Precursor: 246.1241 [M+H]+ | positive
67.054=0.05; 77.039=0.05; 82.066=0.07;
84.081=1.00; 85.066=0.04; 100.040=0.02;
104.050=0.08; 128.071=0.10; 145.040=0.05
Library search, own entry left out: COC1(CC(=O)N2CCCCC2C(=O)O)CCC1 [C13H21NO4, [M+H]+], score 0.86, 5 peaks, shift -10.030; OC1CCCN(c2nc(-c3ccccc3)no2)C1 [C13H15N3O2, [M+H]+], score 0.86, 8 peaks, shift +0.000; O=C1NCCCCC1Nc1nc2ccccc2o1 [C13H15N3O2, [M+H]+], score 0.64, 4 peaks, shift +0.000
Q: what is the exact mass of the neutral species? 245.1164
Q: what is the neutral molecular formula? C13H15N3O2
Assign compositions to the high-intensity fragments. 84.081 C5H10N+; 82.066 C5H8N+; 77.039 C6H5+
In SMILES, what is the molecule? OC1CCN(c2nc(-c3ccccc3)no2)CC1
MS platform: Bruker timsTOF Pro 2
CE: 40 eV
Collision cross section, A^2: 158.3
